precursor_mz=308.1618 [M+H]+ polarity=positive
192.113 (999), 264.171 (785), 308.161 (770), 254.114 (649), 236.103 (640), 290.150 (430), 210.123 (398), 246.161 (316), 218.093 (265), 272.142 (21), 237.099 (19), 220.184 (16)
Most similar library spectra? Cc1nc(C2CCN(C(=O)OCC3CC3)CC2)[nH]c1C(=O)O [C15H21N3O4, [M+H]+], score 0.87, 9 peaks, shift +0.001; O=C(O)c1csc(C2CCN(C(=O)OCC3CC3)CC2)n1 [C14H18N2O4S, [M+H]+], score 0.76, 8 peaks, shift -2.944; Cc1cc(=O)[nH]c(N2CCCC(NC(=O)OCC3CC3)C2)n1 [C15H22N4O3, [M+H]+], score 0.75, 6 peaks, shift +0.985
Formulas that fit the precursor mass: C13H18FN7O (-3.8 ppm), C15H21N3O4 (+4.3 ppm), C12H25N3O4S (-6.7 ppm); 23 CHNOPSFCl formulas within 10 ppm
Neutral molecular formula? C15H21N3O4
What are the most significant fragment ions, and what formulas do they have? 264.171 C14H22N3O2+, 254.114 C11H16N3O4+, 192.113 C10H14N3O+
RDBE: 7
In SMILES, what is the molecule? Cc1nc(C2CCCN(C(=O)OCC3CC3)C2)[nH]c1C(=O)O
Putative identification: 2-{1-[(cyclopropylmethoxy)carbonyl]piperidin-3-yl}-4-methyl-1H-imidazole-5-carboxylic acid
Instrument: Bruker timsTOF Pro 2
CE: 20 eV
Collision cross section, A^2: 173.7
